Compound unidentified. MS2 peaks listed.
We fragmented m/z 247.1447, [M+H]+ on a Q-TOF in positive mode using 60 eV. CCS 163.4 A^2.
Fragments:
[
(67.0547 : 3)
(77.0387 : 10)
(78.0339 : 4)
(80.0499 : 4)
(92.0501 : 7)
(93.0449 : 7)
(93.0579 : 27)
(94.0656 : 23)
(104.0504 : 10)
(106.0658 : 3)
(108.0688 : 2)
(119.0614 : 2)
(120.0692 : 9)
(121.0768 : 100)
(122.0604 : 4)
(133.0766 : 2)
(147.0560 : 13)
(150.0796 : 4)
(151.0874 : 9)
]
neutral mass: 246.1368
precursor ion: C14H19N2O2+
fragments: 121.0768 C7H9N2+; 94.0656 C6H8N+; 93.0579 C6H7N+
formula: C14H18N2O2
rdbe: 7
groups: amide, pyridine
smiles: C1COCc2cc(NC(=O)C3CC3(C)C)cnc21
